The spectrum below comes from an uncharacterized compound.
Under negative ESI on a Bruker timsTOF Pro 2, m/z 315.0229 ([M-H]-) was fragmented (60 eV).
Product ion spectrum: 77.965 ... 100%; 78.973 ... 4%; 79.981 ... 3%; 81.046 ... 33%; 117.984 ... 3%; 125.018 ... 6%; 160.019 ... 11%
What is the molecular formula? C10H12N4O4S2. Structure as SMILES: O=C(O)c1nc(CNS(=O)(=O)c2cnn(C)c2)sc1C.
